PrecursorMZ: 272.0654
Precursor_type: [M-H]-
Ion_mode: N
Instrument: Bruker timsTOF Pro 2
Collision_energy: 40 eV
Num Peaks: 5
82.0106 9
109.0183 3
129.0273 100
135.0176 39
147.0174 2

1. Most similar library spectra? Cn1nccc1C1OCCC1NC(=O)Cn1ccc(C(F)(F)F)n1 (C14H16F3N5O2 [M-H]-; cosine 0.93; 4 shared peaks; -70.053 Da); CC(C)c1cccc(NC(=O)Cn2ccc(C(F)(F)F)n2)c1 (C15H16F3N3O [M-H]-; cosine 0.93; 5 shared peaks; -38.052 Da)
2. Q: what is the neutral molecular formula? C11H10F3N3O2
3. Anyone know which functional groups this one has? amide; furan; pyrazole; trifluoromethyl
4. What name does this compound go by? N-[(furan-2-yl)methyl]-2-[3-(trifluoromethyl)-1H-pyrazol-1-yl]acetamide
5. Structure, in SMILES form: O=C(Cn1ccc(C(F)(F)F)n1)NCc1ccco1
